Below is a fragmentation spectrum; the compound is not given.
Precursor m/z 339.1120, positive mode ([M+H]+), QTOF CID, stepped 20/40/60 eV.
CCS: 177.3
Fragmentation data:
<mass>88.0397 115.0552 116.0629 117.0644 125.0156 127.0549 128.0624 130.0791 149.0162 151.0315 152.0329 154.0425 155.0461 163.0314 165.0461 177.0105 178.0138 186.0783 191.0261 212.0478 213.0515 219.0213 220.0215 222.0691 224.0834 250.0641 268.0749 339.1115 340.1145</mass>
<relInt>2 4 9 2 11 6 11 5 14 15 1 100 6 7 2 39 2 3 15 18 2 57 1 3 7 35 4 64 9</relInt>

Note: [M+H]+ assumed; M = 339.1120 - 1.0073 = 338.1047 Da.
Mass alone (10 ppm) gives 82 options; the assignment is C16H19ClN2O4, error +4.1 ppm, RDBE 8.
Given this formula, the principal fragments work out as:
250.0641 C13H13ClNO2+, loss of C3H7NO2
219.0213 C12H8ClO2+, loss of C4H12N2O2
212.0478 C10H11ClNO2+, loss of C6H9NO2
191.0261 C11H8ClO+, loss of C5H12N2O3
177.0105 C10H6ClO+, loss of C6H14N2O3
154.0425 C8H9ClN+, loss of C8H11NO4
151.0315 C9H8Cl+, loss of C7H12N2O4
Candidate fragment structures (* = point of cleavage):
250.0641 *C(=O)C1CCC(=O)N(C)C1c1cccc(Cl)c1
154.0425 *C(c1cccc(Cl)c1)N(*)C
ID: CN(CC(=O)O)C(=O)C1CCC(=O)N(C)C1c1cccc(Cl)c1  FORMULA: C16H19ClN2O4
